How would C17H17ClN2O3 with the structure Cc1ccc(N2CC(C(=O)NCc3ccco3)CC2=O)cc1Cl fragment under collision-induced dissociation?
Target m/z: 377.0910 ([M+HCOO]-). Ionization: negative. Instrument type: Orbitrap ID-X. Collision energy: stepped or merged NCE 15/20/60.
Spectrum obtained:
41.9979 6
44.9976 26
70.0290 3
95.0130 3
97.0161 2
98.0239 6
150.0548 5
178.0495 100
331.0834 5
